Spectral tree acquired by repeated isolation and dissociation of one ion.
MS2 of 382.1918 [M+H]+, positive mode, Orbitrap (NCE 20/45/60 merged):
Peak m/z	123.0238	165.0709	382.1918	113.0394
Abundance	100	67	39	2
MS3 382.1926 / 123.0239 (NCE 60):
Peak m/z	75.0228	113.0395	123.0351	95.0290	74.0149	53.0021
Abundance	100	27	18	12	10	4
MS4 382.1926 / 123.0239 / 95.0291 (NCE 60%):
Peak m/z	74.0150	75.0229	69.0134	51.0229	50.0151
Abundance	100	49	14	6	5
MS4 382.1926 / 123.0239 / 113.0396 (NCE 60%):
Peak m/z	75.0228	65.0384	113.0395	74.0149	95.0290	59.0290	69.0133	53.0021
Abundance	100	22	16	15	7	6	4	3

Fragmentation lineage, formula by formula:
C22H25FN3O2+, minus C15H21N3O gives C7H4FO+, minus CO gives C6H4F+
1. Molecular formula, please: C22H24FN3O2
2. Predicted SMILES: O=C(CCCN1CCC(n2c(=O)[nH]c3ccccc32)CC1)c1ccc(F)cc1
3. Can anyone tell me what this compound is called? Benperidol
